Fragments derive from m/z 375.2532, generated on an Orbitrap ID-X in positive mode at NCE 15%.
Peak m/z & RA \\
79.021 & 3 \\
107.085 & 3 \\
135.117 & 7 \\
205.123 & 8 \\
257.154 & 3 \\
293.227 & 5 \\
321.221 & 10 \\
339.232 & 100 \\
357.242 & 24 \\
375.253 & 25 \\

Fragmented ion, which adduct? [M+H]+. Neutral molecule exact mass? 374.2457. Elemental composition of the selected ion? C23H35O4+. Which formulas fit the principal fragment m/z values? 357.242 C23H33O3+, 339.232 C23H31O2+, 321.221 C23H29O+, 293.227 C22H29+, 205.123 C13H17O2+, 135.117 C10H15+, 107.085 C8H11+. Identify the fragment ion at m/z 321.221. C23H29O+. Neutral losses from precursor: H2O (water) to 357.242; H4O2 (two waters) to 339.232. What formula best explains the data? C23H34O4. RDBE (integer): 7. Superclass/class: Steroids and steroid derivatives / Steroid lactones. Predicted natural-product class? Terpenoids > Steroids. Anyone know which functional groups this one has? lactone, alcohol, steroid-type tetracycle. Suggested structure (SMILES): CC12CCC(O)CC1CCC1C2CCC2(C)C(C3=CC(=O)OC3)CCC12O. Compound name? Uzarigenin. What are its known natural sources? Asclepias curassavica, Calotropis procera and others.
